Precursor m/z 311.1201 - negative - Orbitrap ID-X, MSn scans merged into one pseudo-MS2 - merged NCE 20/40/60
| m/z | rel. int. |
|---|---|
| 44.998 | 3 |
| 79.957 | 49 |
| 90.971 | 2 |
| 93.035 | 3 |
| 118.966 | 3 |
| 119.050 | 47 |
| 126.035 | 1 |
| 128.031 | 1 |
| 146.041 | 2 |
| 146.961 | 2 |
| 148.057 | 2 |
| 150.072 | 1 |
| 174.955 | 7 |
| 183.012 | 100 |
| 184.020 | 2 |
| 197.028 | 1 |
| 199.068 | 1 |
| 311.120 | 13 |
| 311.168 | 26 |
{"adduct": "[M-H]-", "neutral_mass": "312.1274", "precursor_ion": "C18H16FN2O2-", "fragments": "119.050 C8H7O-", "formula": "C18H17FN2O2", "rdbe": "11", "groups": "amide, benzene ring, pyridine, aryl fluoride", "smiles": "O=C(c1ccc(C2CC2)[nH]c1=O)N1CCCc2cc(F)ccc21"}
